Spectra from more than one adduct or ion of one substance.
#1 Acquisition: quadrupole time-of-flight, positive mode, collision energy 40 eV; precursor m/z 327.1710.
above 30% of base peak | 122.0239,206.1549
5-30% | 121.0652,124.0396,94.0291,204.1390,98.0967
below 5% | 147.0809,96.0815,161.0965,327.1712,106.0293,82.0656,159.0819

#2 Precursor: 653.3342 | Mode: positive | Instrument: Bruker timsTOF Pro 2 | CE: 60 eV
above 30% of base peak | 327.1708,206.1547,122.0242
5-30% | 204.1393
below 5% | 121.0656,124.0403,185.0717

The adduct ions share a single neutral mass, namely 326.1637 from 327.1710 as [M+H]+, 326.1635 from 653.3342 as [2M+H]+.
- Formula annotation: C19H22N2O3
- Assign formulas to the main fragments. from the [M+H]+ precursor, 206.1549 C13H20NO+, 124.0396 C6H6NO2+, 122.0239 C6H4NO2+, 121.0652 C8H9O+, 94.0291 C5H4NO+
- Assigned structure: COc1ccc(CC2CCN(C(=O)c3ccc(O)nc3)CC2)cc1
- What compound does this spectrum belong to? 5-{4-[(4-methoxyphenyl)methyl]piperidine-1-carbonyl}pyridin-2-ol
